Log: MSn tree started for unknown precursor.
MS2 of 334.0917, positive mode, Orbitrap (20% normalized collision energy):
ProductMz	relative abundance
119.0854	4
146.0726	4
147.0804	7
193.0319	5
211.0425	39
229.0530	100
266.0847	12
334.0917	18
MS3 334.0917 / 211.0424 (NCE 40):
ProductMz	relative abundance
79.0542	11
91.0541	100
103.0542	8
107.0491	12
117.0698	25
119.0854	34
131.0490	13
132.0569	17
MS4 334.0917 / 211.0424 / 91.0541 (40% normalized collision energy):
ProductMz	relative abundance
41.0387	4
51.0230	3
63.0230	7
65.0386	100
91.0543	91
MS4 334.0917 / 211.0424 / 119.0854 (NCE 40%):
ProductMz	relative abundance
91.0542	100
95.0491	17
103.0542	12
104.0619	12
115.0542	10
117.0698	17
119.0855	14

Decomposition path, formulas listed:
C14H18F2NO4S+, minus C4H7F2NO gives C10H11O3S+, minus C3H4O3S gives C7H7+
C14H18F2NO4S+, minus C4H7F2NO gives C10H11O3S+, minus CO3S gives C9H11+
Q: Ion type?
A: [M+H]+
Q: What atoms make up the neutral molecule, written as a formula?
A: C14H17F2NO4S
Q: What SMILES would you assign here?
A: CC1(C)Cc2cccc(S(=O)(=O)N3CC(OC(F)F)C3)c2O1
